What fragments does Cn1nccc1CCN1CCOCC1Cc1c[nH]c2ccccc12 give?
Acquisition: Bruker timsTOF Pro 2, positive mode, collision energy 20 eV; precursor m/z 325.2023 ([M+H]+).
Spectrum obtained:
98.061 | 5 C5H8NO+ / 144.082 | 8 C10H10N+ / 194.130 | 100 C10H16N3O+ / 229.135 | 10 C14H17N2O+ / 325.203 | 10 C19H25N4O+
Collision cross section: 170.2
